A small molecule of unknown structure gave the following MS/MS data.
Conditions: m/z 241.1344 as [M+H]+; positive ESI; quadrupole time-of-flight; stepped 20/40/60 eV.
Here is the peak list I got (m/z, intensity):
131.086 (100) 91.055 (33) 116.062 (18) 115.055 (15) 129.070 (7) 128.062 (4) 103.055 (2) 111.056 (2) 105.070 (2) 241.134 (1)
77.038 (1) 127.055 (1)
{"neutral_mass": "240.1263", "precursor_ion": "C15H17N2O+", "fragments": "131.086 C10H11+, 129.070 C10H9+, 116.062 C9H8+, 115.055 C9H7+, 91.055 C7H7+", "formula": "C15H16N2O", "smiles": "Cc1ccc(=O)n(Cc2ccc3c(c2)CCC3)n1", "name": "2-[(2,3-dihydro-1H-inden-5-yl)methyl]-6-methyl-2,3-dihydropyridazin-3-one"}
